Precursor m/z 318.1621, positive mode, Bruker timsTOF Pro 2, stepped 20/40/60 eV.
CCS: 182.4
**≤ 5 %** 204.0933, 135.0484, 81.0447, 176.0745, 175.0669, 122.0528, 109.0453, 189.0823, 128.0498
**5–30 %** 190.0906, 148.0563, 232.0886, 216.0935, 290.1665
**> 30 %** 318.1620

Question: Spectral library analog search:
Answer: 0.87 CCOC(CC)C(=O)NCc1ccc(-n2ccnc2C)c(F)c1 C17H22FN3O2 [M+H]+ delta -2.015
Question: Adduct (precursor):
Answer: [M+H]+
Question: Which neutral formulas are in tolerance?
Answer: C18H24NO2P (+1.1 ppm), C17H20FN3O2 (+2.7 ppm), C17H23N3OS (-4.3 ppm), C11H22F3N3O4 (-4.5 ppm), C9H25ClFN7S (-5.2 ppm); 31 CHNOPSFCl formulas within 10 ppm
Question: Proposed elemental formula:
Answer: C17H20FN3O2
Question: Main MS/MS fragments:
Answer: 290.1665 C16H21FN3O+; 232.0886 C12H11FN3O+; 216.0935 C12H11FN3+; 204.0933 C11H11FN3+; 190.0906 C11H11FN2+; 148.0563 C9H7FN+; 135.0484 C8H6FN+; 81.0447 C4H5N2+
Question: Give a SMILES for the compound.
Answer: Cc1nccn1-c1ccc(CNC(=O)C2OCCC2C)cc1F
